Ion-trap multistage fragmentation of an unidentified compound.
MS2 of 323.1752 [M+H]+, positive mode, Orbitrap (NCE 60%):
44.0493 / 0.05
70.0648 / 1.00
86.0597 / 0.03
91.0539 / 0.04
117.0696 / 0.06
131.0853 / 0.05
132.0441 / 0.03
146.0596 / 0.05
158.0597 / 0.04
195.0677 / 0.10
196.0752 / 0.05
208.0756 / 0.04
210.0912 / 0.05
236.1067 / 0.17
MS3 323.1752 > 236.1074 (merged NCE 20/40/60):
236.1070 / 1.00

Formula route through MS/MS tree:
C20H23N2O2+ -(C4H9NO)-> C16H14NO+
formula: C20H22N2O2
class: Gelsemium alkaloids
np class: Alkaloids; Tryptophan alkaloids; Corynanthe type
smiles: C=CC12CN(C)C3C4COC(CC41)C1(C(=O)Nc4ccccc41)C32
name: Gelsemine
